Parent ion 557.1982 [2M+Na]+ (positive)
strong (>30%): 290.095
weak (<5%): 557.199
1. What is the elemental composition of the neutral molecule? C12H17N3O2S
2. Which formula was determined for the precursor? C24H34N6NaO4S2+
3. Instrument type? Bruker timsTOF Pro 2
4. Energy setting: 20 eV
5. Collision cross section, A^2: 242.5
